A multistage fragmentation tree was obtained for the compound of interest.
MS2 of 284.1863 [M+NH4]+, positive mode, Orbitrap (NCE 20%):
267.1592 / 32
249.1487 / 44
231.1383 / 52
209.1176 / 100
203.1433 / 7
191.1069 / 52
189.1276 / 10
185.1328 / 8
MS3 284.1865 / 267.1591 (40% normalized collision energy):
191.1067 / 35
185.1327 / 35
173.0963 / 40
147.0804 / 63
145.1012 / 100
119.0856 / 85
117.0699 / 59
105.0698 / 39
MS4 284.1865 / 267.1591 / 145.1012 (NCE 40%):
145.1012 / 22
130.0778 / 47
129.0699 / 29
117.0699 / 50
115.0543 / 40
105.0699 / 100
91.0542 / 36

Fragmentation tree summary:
C15H26NO4+, minus H3N gives C15H23O4+, minus C4H10O4 gives C11H13+
Formula	C15H22O4
Smiles	C=C(C(=O)O)C1CCC2(C)CCC(O)C2(C(C)=O)C1
Name	Cyperanic acid
Reported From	Dittrichia viscosa
